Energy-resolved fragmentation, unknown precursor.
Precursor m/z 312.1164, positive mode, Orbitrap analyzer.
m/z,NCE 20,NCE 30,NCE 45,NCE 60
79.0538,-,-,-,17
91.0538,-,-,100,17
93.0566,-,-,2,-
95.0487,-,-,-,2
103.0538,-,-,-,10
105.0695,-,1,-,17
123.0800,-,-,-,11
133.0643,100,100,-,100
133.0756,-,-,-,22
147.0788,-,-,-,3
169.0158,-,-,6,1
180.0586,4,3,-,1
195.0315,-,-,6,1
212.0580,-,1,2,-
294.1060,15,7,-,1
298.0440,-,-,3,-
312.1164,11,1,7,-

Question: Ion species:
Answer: [M+H]+
Question: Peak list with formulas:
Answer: 294.1060 C17H16N3S+; 133.0643 C9H9O+; 105.0695 C8H9+; 91.0538 C7H7+; 79.0538 C6H7+
Question: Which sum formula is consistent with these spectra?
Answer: C17H17N3OS
Question: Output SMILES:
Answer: CCc1ccc(C(=O)Nc2cc(-c3ccn[nH]3)sc2C)cc1
Question: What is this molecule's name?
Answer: 4-ETHYL-N-[2-METHYL-5-(1H-PYRAZOL-5-YL)THIOPHEN-3-YL]BENZAMIDE
